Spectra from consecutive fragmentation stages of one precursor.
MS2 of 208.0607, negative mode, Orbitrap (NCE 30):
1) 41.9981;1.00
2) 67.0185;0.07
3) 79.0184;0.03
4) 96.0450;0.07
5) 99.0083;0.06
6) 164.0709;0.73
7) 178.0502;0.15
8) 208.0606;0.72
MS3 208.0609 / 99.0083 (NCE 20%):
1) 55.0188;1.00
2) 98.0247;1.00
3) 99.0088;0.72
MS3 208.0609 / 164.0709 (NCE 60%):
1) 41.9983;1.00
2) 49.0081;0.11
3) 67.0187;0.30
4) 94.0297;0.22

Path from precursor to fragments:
C10H10NO4-, minus C6H7NO gives C4H3O3-
C10H10NO4-, minus CO2 gives C9H10NO2-
What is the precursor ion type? [M-H]-. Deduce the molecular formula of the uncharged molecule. C10H11NO4. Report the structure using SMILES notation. O=C(O)C1CC(=O)N(Cc2ccco2)C1.
